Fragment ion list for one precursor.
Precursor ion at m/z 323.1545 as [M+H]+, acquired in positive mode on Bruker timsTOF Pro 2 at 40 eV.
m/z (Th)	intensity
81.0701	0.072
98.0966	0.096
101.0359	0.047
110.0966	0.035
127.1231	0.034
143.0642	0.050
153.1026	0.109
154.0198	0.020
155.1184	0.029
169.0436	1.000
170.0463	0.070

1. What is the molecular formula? C15H22N4O2S
2. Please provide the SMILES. n1c(NC(=O)N2CC(=O)NC3CCCCC32)sc(C)c1CC
3. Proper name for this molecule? N-(4-ethyl-5-methyl-1,3-thiazol-2-yl)-3-oxo-decahydroquinoxaline-1-carboxamide
